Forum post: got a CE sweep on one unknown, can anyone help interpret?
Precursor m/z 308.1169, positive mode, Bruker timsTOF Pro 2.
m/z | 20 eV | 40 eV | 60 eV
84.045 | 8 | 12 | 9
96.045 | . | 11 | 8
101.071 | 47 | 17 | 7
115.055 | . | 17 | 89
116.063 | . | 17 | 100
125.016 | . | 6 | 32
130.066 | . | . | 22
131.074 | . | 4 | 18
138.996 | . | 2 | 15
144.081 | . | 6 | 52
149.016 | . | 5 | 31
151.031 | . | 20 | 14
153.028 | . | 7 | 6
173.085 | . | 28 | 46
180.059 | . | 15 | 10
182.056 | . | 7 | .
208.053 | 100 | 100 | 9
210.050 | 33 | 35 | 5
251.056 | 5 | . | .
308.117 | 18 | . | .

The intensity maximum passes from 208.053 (C11H11ClNO+) at low energy to 116.063 (C9H8+) at high energy.
adduct	[M+H]+
fragments	208.053 C11H11ClNO+, 180.059 C10H11ClN+, 151.031 C9H8Cl+, 149.016 C9H6Cl+, 144.081 C10H10N+, 131.074 C9H9N+, 130.066 C9H8N+, 125.016 C7H6Cl+
formula	C15H18ClN3O2
name	N-[2-(4-chlorophenyl)-1-methyl-5-oxopyrrolidin-3-yl]azetidine-1-carboxamide
smiles	CN1C(=O)CC(NC(=O)N2CCC2)C1c1ccc(Cl)cc1
